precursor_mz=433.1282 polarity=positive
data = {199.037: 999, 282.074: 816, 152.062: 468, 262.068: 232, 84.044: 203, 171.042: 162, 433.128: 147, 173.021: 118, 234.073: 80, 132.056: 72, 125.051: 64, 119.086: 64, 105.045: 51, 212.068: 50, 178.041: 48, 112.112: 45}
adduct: [M+H]+
formula: C21H16F4N4O2
class: Benzenoids > Benzene and substituted derivatives > Trifluoromethylbenzenes
smiles: CC1=C(C(=O)Nc2cc3cn[nH]c3cc2F)C(c2ccc(C(F)(F)F)cc2)CC(=O)N1
instrument: Orbitrap ID-X
collision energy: merged NCE 20/30/60
